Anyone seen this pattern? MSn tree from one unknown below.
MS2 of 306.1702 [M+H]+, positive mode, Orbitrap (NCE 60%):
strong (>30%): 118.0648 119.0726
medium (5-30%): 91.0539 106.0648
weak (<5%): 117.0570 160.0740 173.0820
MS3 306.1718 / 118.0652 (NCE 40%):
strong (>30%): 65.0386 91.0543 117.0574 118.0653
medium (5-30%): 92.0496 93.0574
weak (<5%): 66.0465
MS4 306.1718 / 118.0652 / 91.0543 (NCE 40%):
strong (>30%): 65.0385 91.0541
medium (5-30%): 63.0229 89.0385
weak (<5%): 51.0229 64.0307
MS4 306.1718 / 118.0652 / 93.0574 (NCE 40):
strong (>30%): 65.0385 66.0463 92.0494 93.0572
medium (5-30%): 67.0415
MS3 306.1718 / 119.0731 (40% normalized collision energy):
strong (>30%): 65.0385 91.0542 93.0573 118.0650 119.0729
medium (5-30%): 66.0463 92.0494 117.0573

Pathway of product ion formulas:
C18H20N5+, minus C10H12N4 gives C8H8N+, minus CHN gives C7H7+
C18H20N5+, minus C10H12N4 gives C8H8N+, minus C2H gives C6H7N+
C18H20N5+, minus C10H11N4 gives C8H9N+
1. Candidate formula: C18H19N5
2. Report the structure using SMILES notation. n1cc(CNc2cccc(-c3ncn[nH]3)c2)ccc1C1CCC1
